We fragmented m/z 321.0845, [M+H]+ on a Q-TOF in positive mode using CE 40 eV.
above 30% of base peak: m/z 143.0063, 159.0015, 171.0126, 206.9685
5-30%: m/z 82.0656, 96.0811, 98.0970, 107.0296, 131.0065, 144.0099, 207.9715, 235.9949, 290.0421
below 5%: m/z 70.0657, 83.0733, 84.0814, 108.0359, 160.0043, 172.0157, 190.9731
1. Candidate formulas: C10H21FO6S2 (+2.7 ppm), C13H18ClFN2O2S (+3.3 ppm), C8H18FN2O8P (-3.9 ppm); 81 CHNOPSFCl formulas within 10 ppm
2. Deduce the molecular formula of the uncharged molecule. C13H18ClFN2O2S
3. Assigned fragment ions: 290.0421 C12H14ClFNO2S+, 235.9949 C8H8ClFNO2S+, 206.9685 C7H5ClFO2S+, 143.0063 C7H5ClF+, 131.0065 C6H5ClF+, 98.0970 C6H12N+, 96.0811 C6H10N+, 82.0656 C5H8N+
4. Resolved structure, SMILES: CNCC1CCCN1S(=O)(=O)c1cc(C)c(F)cc1Cl
